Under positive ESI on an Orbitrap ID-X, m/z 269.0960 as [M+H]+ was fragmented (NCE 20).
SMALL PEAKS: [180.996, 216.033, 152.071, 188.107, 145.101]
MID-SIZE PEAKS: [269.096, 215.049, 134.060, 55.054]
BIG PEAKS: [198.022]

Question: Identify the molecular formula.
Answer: C12H16N2O3S
Question: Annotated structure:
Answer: Cc1ccc(S(N)(=O)=O)c(C(=O)NCC2CC2)c1
